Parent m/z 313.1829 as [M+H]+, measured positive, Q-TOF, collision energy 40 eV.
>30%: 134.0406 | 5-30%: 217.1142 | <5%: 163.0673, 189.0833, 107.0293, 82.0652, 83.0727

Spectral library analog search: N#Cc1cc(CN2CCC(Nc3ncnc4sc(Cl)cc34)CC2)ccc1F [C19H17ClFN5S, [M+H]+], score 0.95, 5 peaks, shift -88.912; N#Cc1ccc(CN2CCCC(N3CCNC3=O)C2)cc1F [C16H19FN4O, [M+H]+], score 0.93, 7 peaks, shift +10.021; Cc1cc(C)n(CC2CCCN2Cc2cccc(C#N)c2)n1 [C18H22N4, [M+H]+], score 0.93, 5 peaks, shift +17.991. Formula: C18H21FN4. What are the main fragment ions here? 217.1142 C13H14FN2+, 163.0673 C9H8FN2+, 134.0406 C8H5FN+. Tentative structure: Cc1cc(C)n(CC2CCCN2Cc2ccc(F)cc2C#N)n1.
